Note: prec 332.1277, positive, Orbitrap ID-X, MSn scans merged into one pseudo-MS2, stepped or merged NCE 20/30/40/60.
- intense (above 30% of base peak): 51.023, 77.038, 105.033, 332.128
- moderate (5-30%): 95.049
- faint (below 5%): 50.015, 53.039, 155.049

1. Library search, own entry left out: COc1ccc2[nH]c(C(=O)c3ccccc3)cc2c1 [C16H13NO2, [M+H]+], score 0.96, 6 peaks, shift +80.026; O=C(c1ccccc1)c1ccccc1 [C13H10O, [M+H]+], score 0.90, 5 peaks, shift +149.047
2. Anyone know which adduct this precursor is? [M+H]+
3. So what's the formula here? C21H17NO3
4. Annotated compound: 5-(benzoylamino)-2-methylphenylbenzoate
5. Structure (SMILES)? Cc1ccc(NC(=O)c2ccccc2)cc1OC(=O)c1ccccc1
